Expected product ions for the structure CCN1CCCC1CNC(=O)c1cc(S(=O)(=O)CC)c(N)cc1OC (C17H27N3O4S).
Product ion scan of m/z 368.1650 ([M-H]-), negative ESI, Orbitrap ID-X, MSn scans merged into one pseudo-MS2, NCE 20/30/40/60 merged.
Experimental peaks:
- INTENSE [30-100%]: 156.012 92.050 368.164
- MODERATE [5-30%]: 184.043 340.132 163.050 122.061 152.034 107.037 93.001 276.170 155.004 186.022 134.024 63.962 91.042
- FAINT [0-5%]: 214.053 90.035 261.147
